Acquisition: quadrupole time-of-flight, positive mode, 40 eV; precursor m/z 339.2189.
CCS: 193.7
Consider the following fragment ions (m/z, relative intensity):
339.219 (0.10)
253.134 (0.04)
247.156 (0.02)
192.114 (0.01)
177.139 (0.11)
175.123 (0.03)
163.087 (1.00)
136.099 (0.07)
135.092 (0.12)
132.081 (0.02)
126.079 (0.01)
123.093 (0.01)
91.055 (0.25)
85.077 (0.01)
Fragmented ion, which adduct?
[M+H]+
Monoisotopic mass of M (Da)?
338.2107
Elemental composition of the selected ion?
C20H27N4O+
Write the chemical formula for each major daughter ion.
177.139 C11H17N2+; 163.087 C9H11N2O+; 136.099 C8H12N2+; 135.092 C8H11N2+; 91.055 C7H7+
The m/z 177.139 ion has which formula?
C11H17N2+
Identify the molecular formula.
C20H26N4O
Degrees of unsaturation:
10
Which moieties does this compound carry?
amide, tertiary amine, benzene ring, piperazine, imidazole
Elucidated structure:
C(=O)(Cn1cnc2c1CCCC2)N1CCN(Cc2ccccc2)CC1
